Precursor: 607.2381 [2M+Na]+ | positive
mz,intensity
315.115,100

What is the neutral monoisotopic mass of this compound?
292.1245
Chemical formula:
C15H20N2O2S
DBE:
7
Which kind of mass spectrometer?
Bruker timsTOF Pro 2
CE:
20 eV
CCS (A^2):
235.8
